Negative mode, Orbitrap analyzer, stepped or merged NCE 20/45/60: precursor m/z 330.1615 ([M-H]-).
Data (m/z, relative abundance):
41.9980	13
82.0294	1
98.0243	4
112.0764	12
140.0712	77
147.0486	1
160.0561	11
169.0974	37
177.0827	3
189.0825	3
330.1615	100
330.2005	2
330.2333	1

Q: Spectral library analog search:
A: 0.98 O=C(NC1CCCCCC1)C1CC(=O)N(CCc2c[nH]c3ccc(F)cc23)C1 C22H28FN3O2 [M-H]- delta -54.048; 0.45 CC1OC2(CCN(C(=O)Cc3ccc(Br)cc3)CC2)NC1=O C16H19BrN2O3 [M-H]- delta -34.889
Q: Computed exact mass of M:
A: 331.1696
Q: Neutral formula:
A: C18H22FN3O2
Q: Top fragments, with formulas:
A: 169.0974 C8H13N2O2-; 140.0712 C7H10NO2-; 41.9980 CNO-
Q: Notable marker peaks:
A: 41.9980 = cyanate
Q: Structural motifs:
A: amide; lactam; benzene ring; indole; aryl fluoride
Q: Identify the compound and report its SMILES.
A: CC(C)NC(=O)C1CC(=O)N(CCc2c[nH]c3ccc(F)cc23)C1
